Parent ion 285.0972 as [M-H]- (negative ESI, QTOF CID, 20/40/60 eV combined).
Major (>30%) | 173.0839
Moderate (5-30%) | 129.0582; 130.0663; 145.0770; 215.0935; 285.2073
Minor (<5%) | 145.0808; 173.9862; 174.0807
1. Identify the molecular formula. C12H13F3N4O
2. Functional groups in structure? alcohol, benzene ring, trifluoromethyl
3. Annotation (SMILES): Cc1ccc(Cc2nnn(CC(O)C(F)(F)F)n2)cc1
